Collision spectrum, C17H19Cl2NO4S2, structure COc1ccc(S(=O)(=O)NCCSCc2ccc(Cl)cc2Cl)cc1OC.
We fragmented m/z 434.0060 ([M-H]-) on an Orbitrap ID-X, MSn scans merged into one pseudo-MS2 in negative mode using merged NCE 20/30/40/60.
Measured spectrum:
94.0295 3
122.0242 10
137.0475 2
144.9612 7
190.9484 100
201.0091 5
216.0324 8
434.0037 7
